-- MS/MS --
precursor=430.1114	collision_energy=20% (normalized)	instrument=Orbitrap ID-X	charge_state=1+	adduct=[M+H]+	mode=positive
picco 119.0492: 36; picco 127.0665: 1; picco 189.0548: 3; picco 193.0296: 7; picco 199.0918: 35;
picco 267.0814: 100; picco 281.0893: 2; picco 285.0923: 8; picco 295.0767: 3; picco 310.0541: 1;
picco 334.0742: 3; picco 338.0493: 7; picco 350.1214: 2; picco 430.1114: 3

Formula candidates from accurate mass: C22H20FNO5S (-1.2 ppm), C10H24Cl2F2N7O3P (+4.2 ppm), C21H19NO9 (-4.3 ppm); 123 CHNOPSFCl formulas within 5 ppm. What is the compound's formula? C22H20FNO5S. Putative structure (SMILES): Cc1ccc(C(O)=C2C(=O)C(=O)N(C3CCS(=O)(=O)C3)C2c2ccccc2F)cc1.
